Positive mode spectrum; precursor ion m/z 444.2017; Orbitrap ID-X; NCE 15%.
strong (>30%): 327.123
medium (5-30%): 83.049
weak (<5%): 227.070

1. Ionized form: [M+NH4]+
2. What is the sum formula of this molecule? C24H26O7
3. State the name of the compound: [8,8-dimethyl-9-(3-methylbut-2-enoyloxy)-2-oxo-9,10-dihydropyrano[2,3-f]chromen-10-yl] 3-methylbut-2-enoate
4. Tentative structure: CC(C)=CC(=O)OC1c2c(ccc3ccc(=O)oc23)OC(C)(C)C1OC(=O)C=C(C)C
